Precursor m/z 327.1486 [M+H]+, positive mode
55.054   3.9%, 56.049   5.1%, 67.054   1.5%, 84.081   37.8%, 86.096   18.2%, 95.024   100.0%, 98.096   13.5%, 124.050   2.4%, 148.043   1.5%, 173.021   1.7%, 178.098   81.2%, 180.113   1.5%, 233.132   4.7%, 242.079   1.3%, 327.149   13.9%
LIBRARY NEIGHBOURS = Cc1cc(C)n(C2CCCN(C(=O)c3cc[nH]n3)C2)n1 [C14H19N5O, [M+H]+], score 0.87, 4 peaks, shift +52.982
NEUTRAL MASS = 326.1413
CANDIDATE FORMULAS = C14H22N4O3S (+0.2 ppm), C12H16F2N8O (-0.6 ppm), C12H24F2N4S2 (+0.9 ppm); 21 CHNOPSFCl formulas within 5 ppm
FORMULA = C14H22N4O3S
FRAGMENTS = 178.098 C9H12N3O+, 95.024 C4H3N2O+, 84.081 C5H10N+
DIAGNOSTIC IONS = 84.081 = tetrahydropyridinium (piperidine type)
GROUPS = amide, sulfonamide, piperidine, pyrazole
SMILES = O=C(c1cn[nH]c1)N1CCC(S(=O)(=O)N2CCCCC2)CC1
INSTRUMENT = Orbitrap ID-X
COLLISION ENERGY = merged NCE 20/30/60
